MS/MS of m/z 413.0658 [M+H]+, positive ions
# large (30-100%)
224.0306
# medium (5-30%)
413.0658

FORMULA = C18H16N6S3
PRECURSOR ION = C18H17N6S3+
SMILES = c12c(sc3nc(SCc4nnc(Nc5ccccc5)s4)nc(N)c13)CCC2
INSTRUMENT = Orbitrap ID-X
COLLISION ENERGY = 20% (normalized)
